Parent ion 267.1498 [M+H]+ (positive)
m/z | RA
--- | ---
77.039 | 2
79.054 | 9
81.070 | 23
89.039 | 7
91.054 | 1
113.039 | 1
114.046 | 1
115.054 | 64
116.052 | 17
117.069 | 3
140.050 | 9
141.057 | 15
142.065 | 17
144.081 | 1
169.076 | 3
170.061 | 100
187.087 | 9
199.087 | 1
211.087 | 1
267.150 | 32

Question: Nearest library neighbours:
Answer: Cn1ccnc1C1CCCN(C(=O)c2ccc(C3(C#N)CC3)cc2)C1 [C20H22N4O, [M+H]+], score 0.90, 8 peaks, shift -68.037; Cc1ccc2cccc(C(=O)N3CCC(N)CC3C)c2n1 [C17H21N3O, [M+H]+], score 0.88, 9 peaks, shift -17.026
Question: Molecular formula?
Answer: C17H18N2O
Question: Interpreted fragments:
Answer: 170.061 C11H8NO+, 142.065 C10H8N+, 141.057 C10H7N+, 115.054 C9H7+, 81.070 C6H9+
Question: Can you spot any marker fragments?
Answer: 77.039 = phenyl
Question: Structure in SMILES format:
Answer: CC12CC(CN1C(=O)c1ccc(C3(C#N)CC3)cc1)C2
Question: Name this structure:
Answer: 1-(4-{1-methyl-2-azabicyclo[2.1.1]hexane-2-carbonyl}phenyl)cyclopropane-1-carbonitrile
Question: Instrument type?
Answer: Bruker timsTOF Pro 2
Question: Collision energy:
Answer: 20/40/60 eV combined
Question: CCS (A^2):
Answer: 169.7
